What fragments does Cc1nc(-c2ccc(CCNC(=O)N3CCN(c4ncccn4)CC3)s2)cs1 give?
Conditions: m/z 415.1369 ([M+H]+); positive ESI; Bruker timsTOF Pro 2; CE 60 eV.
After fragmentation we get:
- ABUNDANT [> 30 %]: 122.0721 [C6H8N3+]
- LESS ABUNDANT [5–30 %]: 148.0876 [C8H10N3+]	149.0834 [C7H9N4+]	95.0609 [C5H7N2+]	134.0194	80.0496 [C5H6N+]
- LOW ABUNDANCE [≤ 5 %]: 165.1141 [C8H13N4+]	79.0293 [C4H3N2+]
CCS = 185.5
